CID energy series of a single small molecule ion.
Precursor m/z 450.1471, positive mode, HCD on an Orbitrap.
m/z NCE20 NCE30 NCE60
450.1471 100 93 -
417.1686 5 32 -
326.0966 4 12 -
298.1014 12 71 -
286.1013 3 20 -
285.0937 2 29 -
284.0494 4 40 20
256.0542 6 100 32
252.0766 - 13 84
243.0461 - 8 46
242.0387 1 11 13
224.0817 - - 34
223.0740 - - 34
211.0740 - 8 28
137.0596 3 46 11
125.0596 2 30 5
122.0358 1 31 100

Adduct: [M+H]+
Fragments: 417.1686 C24H23N3O4+, 326.0966 C17H16N3O2S+, 298.1014 C16H16N3OS+, 286.1013 C15H16N3OS+, 256.0542 C13H10N3OS+, 242.0387 C12H8N3OS+, 137.0596 C8H9O2+, 125.0596 C7H9O2+
Formula: C24H23N3O4S
Smiles: C1(=O)c2cccnc2Sc2cc(NC(=O)COc3ccccc3OC)ccc2N1C(C)C
